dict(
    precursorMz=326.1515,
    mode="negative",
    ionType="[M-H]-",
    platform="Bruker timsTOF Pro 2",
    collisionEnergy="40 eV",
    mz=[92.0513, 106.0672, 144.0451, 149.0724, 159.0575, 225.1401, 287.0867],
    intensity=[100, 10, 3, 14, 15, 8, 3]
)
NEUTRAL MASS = 327.1583
FORMULA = C18H21N3O3
SMILES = CN(C)c1ccccc1CN(C)C(=O)c1cc(C(=O)O)cnc1C
